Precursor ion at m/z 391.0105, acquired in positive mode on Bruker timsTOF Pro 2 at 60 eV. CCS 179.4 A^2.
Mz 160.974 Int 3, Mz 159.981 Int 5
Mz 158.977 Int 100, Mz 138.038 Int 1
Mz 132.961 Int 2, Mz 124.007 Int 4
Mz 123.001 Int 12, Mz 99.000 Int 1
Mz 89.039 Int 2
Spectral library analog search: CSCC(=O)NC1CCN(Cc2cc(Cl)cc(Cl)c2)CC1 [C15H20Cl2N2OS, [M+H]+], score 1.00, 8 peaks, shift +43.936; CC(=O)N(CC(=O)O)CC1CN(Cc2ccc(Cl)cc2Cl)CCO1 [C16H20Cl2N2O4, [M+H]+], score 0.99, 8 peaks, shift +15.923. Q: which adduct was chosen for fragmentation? [M+H]+. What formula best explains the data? C15H16Cl2N2O2S2. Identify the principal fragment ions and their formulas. 158.977 C7H5Cl2+, 123.001 C5H3N2S+. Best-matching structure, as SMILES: O=S(=O)(Cc1ccc(Cl)c(Cl)c1)N1CCCCC1c1nccs1. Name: 1-[(3,4-dichlorophenyl)methanesulfonyl]-2-(1,3-thiazol-2-yl)piperidine.
